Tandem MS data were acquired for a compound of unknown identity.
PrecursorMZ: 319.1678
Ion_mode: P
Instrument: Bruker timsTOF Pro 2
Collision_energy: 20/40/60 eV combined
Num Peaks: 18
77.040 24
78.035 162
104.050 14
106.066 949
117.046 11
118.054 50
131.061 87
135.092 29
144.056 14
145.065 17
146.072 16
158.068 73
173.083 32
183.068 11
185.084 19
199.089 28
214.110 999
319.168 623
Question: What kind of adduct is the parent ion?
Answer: [M+H]+
Question: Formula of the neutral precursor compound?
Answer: C18H18N6
Question: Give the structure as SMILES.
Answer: Cc1nc2c3ccccc3nc(N(C)C(C)c3ccccn3)n2n1
